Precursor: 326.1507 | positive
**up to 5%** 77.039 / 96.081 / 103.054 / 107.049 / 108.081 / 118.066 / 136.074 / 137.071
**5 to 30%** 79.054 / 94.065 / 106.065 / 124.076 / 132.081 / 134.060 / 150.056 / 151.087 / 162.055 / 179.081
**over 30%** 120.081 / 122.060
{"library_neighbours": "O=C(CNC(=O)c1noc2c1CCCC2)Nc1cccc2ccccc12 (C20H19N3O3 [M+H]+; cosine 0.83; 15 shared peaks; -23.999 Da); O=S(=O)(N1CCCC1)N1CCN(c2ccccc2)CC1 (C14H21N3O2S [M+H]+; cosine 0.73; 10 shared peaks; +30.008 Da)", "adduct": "[M+H]+", "neutral_mass": "325.1426", "candidate_formulas": "C18H19N3O3 (+2.4 ppm), C12H20N7O2P (+5.6 ppm), C11H24N3O6P (+9.7 ppm); 39 CHNOPSFCl formulas within 10 ppm", "formula": "C18H19N3O3", "smiles": "O=C(NCC(=O)N1CCc2ccccc21)c1noc2c1CCCC2", "name": "N-[2-(2,3-dihydro-1H-indol-1-yl)-2-oxoethyl]-4,5,6,7-tetrahydro-1,2-benzoxazole-3-carboxamide", "instrument": "Bruker timsTOF Pro 2", "collision_energy": "40 eV", "ccs": "180.8"}
